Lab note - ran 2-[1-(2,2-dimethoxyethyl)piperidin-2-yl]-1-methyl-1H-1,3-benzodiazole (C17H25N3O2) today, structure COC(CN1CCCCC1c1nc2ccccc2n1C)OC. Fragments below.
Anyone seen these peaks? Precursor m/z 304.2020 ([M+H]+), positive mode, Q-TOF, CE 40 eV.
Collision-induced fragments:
- Abundant (> 30 %): 172.1336,140.1074,98.0969
- Less abundant (5–30 %): 133.0765,88.0762
- Low abundance (≤ 5 %): 142.1233,108.0813,89.0602,84.0814,75.0446
